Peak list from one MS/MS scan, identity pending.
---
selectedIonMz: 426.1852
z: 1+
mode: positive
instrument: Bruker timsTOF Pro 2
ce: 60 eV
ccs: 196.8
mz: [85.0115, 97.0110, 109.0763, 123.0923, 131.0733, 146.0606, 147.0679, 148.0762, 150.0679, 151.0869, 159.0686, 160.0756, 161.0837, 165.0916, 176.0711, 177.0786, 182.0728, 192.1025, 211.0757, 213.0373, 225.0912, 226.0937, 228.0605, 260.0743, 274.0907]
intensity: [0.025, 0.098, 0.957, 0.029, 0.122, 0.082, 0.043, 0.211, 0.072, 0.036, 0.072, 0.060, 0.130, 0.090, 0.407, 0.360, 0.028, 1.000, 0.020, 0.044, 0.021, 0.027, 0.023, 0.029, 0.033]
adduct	[M+H]+
neutral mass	425.1773
precursor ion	C23H28N3O3S+
fragments	192.1025 C11H14NO2+; 176.0711 C10H10NO2+; 109.0763 C6H9N2+
formula	C23H27N3O3S
rdbe	12
groups	amide; methoxy; benzene ring; thiophene; pyrazole
smiles	c1c(CCC(=O)N2CCc3cc(OC)c(OC)cc3C2c2cccs2)c(C)nn1C
